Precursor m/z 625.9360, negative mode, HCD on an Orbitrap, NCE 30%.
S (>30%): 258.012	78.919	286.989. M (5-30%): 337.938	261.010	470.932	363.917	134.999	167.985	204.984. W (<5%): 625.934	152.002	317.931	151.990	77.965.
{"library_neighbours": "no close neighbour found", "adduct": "[M-H]-", "formula": "C24H17BrCl2FN3O5S", "fragments": "134.999 C3H5NO3S-; 78.919 Br-", "rdbe": "16", "name": "Elsulfavirine", "smiles": "CCC(=O)NS(=O)(=O)c1ccc(NC(=O)Cc2ccc(Br)c(Oc3cc(Cl)cc(C#N)c3)c2F)c(Cl)c1"}
